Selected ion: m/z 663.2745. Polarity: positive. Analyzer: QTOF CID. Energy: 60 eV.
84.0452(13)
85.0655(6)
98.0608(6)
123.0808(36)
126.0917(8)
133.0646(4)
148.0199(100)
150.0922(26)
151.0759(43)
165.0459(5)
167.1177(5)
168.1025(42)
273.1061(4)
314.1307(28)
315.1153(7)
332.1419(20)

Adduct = [2M+H]+
Neutral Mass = 331.1332
Formula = C17H18FN3O3
Fragments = 151.0759 C9H11O2+; 123.0808 C8H11O+; 84.0452 C4H6NO+
Smiles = N#Cc1cc(C(=O)NC2CCC(=O)NC2C2CCCO2)ccc1F
Name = 3-cyano-4-fluoro-N-[(2S,3S)-6-oxo-2-(oxolan-2-yl)piperidin-3-yl]benzamide
